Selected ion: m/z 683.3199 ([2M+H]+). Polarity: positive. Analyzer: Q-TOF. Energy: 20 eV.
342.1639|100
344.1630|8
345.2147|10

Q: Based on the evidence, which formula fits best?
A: C19H23N3OS
Q: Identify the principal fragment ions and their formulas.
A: 342.1639 C19H24N3OS+
